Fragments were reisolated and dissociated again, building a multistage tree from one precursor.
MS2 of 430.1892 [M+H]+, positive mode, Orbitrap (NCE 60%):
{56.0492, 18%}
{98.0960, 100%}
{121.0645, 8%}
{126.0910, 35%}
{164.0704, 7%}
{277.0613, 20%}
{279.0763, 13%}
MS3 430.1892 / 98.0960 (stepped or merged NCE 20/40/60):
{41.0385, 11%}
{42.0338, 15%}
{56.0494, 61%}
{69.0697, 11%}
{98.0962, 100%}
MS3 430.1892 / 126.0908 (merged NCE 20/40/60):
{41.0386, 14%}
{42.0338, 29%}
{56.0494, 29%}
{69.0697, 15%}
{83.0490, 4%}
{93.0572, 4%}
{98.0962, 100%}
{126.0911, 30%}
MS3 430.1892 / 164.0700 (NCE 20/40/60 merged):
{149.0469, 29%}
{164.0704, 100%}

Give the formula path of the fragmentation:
C23H29ClN3O3+, minus C17H17ClN2O3 gives C6H12N+
C23H29ClN3O3+, minus C16H17ClN2O2 gives C7H12NO+
C23H29ClN3O3+, minus C14H19ClN2O gives C9H10NO2+
1. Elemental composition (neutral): C23H28ClN3O3
2. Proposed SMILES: COc1cccc(CNC(=O)C2(C)CCN(C(=O)Nc3ccc(C)c(Cl)c3)CC2)c1
3. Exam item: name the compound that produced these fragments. N1-(3-CHLORO-4-METHYLPHENYL)-N4-[(3-METHOXYPHENYL)METHYL]-4-METHYLPIPERIDINE-1,4-DICARBOXAMIDE
